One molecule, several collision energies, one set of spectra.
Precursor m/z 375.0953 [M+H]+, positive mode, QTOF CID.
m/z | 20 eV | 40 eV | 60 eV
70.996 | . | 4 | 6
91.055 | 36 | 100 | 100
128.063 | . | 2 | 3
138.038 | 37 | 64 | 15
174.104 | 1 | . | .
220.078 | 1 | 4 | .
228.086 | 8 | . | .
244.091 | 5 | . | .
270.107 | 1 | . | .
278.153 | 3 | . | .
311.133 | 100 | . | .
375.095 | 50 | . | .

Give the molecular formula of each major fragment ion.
138.038 C7H8NS+, 91.055 C7H7+
Elemental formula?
C17H18N4O2S2
Structure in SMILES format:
Cc1nnc(S(=O)(=O)Cc2csc(C3CC3)n2)n1Cc1ccccc1
